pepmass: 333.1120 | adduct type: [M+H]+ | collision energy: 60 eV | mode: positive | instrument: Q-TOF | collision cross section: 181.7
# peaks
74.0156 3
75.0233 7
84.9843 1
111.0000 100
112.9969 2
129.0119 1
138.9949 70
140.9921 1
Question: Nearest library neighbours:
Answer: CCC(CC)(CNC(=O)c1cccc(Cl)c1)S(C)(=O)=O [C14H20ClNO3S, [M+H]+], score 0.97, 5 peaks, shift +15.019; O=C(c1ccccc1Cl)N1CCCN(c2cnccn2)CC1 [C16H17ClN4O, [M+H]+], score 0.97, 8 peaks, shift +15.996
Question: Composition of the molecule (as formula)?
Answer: C16H17ClN4O2
Question: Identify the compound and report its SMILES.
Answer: O=C(Nc1cn[nH]c1)C1CCCN(C(=O)c2ccc(Cl)cc2)C1
Question: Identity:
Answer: 1-(4-chlorobenzoyl)-N-(1H-pyrazol-4-yl)piperidine-3-carboxamide
